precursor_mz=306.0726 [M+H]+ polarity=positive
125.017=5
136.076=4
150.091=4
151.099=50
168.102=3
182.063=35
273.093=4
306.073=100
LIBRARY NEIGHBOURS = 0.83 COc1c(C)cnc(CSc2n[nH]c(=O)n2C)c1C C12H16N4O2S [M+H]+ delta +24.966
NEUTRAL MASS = 305.0657
FORMULA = C14H15N3OS2
FRAGMENTS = 182.063 C9H12NOS+, 151.099 C9H13NO+, 150.091 C9H12NO+, 136.076 C8H10NO+, 125.017 C5H5N2S+
SMILES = COc1c(C)cnc(CSc2nc3sccc3[nH]2)c1C
INSTRUMENT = Orbitrap ID-X
COLLISION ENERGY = NCE 20%
